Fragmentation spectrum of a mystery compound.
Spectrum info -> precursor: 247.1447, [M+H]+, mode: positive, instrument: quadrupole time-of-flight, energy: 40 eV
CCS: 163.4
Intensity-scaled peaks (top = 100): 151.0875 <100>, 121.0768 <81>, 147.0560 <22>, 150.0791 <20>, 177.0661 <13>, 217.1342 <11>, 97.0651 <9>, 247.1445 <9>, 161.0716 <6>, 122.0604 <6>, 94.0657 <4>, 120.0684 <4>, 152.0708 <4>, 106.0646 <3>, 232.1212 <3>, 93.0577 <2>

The [M+H]+ assignment implies a neutral mass of 247.1447 - 1.0073 = 246.1374 Da.
8 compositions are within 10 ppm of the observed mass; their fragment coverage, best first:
C14H18N2O2 +2.4 ppm, 99%
C7H15FN8O +8.7 ppm, 90%
C9H19ClN6 +5.9 ppm, 63%
C7H18N8S -0.4 ppm, 39%
Going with C14H18N2O2 here - most fragments fit it, +2.4 ppm off, RDBE 7.
Explained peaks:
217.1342 C13H17N2O+, loss of formaldehyde (CH2O)
177.0661 C9H9N2O2+, loss of C5H10
161.0716 C9H9N2O+, loss of C5H10O
151.0875 C8H11N2O+, loss of C6H8O
150.0791 C8H10N2O+, loss of C6H9O
147.0560 C8H7N2O+, loss of C6H12O
122.0604 C7H8NO+, loss of C7H11NO
121.0768 C7H9N2+, loss of C7H10O2
97.0651 C6H9O+, loss of C8H10N2O
Explained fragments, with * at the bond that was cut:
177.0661 *C(=O)Nc1cnc2c(c1)COCC2
151.0875 *Nc1cnc2c(c1)COCC2
150.0791 *Nc1cnc2c(c1)COCC2
147.0560 *Nc1cnc2c(c1)COCC2
The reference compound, CC1(C)CC1C(=O)Nc1cnc2c(c1)COCC2, has the formula C14H18N2O2.
